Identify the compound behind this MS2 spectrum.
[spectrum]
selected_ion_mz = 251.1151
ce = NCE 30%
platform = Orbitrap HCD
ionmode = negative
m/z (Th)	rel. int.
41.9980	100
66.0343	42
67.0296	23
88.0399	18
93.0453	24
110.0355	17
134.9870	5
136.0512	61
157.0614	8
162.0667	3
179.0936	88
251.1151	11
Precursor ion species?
[M-H]-
Formula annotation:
C11H16N4O3
Structural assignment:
C(=O)(c1ccn[nH]1)N1CCN(C(=O)COC)CC1
